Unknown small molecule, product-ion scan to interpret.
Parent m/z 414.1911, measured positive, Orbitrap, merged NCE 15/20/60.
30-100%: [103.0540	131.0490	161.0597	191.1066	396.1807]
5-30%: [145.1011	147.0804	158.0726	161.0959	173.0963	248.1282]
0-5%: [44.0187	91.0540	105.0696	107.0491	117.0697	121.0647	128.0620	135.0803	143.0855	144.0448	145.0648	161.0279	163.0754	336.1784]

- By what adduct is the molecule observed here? [M+H]+
- What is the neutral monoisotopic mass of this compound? 413.1838
- Precursor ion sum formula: C23H28NO6+
- Peak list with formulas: 191.1066 C12H15O2+; 161.0597 C10H9O2+; 131.0490 C9H7O+
- Identify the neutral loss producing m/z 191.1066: C11H13NO4
- Formula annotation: C23H27NO6
- Rings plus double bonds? 11
- Report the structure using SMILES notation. COc1ccccc1C1(C(=O)NCCC(O)c2ccc3c(c2)OCO3)CCOCC1
